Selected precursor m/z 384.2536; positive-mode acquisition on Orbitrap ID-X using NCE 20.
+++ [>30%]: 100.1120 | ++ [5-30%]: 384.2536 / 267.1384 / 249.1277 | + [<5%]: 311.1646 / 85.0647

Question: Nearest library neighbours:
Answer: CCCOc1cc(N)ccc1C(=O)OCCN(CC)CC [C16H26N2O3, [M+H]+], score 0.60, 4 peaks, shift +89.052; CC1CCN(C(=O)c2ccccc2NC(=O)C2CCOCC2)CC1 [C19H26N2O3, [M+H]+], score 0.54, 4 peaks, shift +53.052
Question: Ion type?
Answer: [M+H]+
Question: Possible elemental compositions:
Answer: C24H33NO3 (+0.7 ppm), C22H35F2NS (+1.3 ppm), C17H39ClN3O2P (-1.4 ppm), C21H34FNO4 (-2.3 ppm), C17H30FN7O2 (+4.8 ppm); 16 CHNOPSFCl formulas within 5 ppm
Question: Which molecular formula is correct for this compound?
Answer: C24H33NO3
Question: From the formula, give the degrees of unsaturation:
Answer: 9
Question: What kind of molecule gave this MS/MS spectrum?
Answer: Benzenoids > Naphthalenes
Question: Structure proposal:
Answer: CCN(CC)CCOC(=O)C(Cc1cccc2ccccc12)CC1CCCO1
